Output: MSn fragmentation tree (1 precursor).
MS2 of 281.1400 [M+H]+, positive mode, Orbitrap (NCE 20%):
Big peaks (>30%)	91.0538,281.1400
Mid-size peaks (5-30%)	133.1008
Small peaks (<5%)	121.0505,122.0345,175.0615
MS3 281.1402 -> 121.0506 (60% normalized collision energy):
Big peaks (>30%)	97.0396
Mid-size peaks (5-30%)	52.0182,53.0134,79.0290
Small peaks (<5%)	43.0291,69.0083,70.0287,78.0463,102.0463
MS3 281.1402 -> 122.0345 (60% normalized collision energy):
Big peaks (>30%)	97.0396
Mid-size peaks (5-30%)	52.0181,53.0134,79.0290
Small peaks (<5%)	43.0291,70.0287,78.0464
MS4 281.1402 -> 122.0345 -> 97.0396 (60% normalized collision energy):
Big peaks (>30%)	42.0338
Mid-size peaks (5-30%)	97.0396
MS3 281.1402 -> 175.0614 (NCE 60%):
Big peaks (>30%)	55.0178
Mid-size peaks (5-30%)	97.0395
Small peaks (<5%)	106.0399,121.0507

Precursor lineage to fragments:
C16H17N4O+ -(C11H12O)-> C5H5N4+
C16H17N4O+ -(C8H10)-> C8H7N4O+
Q: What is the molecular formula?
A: C16H16N4O
Q: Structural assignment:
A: CCC(Cc1ccccc1)c1nc(-c2ncccn2)no1
